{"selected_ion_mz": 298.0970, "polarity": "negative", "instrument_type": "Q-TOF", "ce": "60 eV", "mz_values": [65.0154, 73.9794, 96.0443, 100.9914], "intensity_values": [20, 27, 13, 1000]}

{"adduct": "[M-H]-", "candidate_formulas": "C13H18ClN3O3 (+2.0 ppm), C11H15ClFN7 (-6.3 ppm), C16H14FN3O2 (-9.1 ppm); 33 CHNOPSFCl formulas within 10 ppm", "formula": "C13H18ClN3O3", "rdbe": "6", "smiles": "CC1CCC(C(=O)O)CN1C(=O)CCn1cc(Cl)cn1"}
